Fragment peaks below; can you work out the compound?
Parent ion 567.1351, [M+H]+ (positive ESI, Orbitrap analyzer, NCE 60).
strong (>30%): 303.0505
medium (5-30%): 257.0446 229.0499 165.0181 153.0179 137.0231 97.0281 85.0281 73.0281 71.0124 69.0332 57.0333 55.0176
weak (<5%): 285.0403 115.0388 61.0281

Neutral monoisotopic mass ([M+H]+): 567.1351 - 1.0073 = 566.1278 Da
Searched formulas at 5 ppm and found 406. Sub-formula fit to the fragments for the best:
C18H26N6O13S -0.1 ppm, 100%
C21H23ClN8O9 +0.3 ppm, 100%
C27H20F6N2O5 +0.3 ppm, 100%
C26H30O10S2 -0.4 ppm, 100%
C25H26O15 +1.2 ppm, 100%
Rather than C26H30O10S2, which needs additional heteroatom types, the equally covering C25H26O15 is selected (+1.2 ppm, RDBE 13).
My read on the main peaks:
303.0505 C15H11O7+, loss of C10H16O8
97.0281 C5H5O2+, loss of C20H22O13
73.0281 C3H5O2+, loss of C22H22O13
69.0332 C4H5O+, loss of C21H22O14
57.0333 C3H5O+, loss of C22H22O14
Which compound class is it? Phenylpropanoids and polyketides > Flavonoids > Flavonoid glycosides
The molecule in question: Quercetin 3-xylosyl-(1->2)-alpha-L-arabinofuranoside (C25H26O15), SMILES O=c1c(OC2OC(CO)C(O)C2OC2OCC(O)C(O)C2O)c(-c2ccc(O)c(O)c2)oc2cc(O)cc(O)c12.
Be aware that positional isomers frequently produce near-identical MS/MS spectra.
